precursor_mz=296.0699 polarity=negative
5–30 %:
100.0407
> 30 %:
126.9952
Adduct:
[M-H]-
Formula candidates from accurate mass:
C14H16ClNO4 (+1.3 ppm), C9H16ClF4NO3 (+5.7 ppm), C7H13ClFN7O3 (+6.5 ppm), C7H10F3N7O3 (-8.6 ppm); 45 CHNOPSFCl formulas within 10 ppm
What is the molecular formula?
C14H16ClNO4
MS2 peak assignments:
126.9952 C6H4ClO-; 100.0407 C4H6NO2-
Elucidated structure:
O=C(CCCOc1ccccc1Cl)NC1(C(=O)O)CC1
MS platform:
Bruker timsTOF Pro 2
Collision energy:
60 eV
CCS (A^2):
171.0
